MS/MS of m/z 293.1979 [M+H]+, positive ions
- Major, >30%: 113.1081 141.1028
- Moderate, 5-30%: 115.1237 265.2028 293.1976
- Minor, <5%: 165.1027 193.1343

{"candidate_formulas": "C12H25FN4O3 (-1.5 ppm), C15H24N4O2 (+2.4 ppm), C10H25ClN8 (+5.3 ppm), C14H28O6 (+7.0 ppm), C12H28N4O2S (-9.2 ppm); 10 CHNOPSFCl formulas within 10 ppm", "formula": "C15H24N4O2", "smiles": "C1COC(c2ccnn2C)C1CN1CCNC(=O)C1CC", "name": "3-ethyl-4-{[(2R,3S)-2-(1-methyl-1H-pyrazol-5-yl)oxolan-3-yl]methyl}piperazin-2-one", "instrument": "Bruker timsTOF Pro 2", "collision_energy": "20 eV", "ccs": "164.0"}
